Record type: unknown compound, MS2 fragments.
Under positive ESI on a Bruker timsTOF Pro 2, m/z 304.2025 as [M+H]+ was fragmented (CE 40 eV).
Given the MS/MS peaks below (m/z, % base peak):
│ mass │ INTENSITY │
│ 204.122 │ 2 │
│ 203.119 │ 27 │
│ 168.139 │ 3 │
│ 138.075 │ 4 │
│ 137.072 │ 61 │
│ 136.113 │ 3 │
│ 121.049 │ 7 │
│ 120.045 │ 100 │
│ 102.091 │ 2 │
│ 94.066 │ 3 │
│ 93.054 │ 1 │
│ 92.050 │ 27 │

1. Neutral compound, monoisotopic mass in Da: 303.1947
2. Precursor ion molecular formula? C17H26N3O2+
3. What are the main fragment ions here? 203.119 C12H15N2O+; 137.072 C7H9N2O+; 120.045 C7H6NO+; 94.066 C6H8N+; 92.050 C6H6N+
4. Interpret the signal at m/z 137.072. C7H9N2O+
5. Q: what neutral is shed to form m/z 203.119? C5H11NO
6. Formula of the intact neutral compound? C17H25N3O2
7. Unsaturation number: 7
8. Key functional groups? amide, methoxy, tertiary amine, pyridine, pyrrolidine
9. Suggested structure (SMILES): COC1CCN(C2CCCC2NC(=O)c2cnccc2C)C1
